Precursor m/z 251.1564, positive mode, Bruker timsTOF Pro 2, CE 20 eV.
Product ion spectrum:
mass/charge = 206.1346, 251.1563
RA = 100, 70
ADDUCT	[M+H]+
NEUTRAL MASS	250.1481
PRECURSOR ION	C14H20FN2O+
FRAGMENTS	206.1346 C13H17FN+
NEUTRAL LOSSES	CH3NO (formamide (or NH3 + CO)) to 206.1346
FORMULA	C14H19FN2O
RDBE	6
GROUPS	amide; tertiary amine; benzene ring; piperidine; aryl fluoride
NAME	2-{4-[(2-fluorophenyl)methyl]piperidin-1-yl}acetamide
SMILES	c1cccc(CC2CCN(CC(N)=O)CC2)c1F
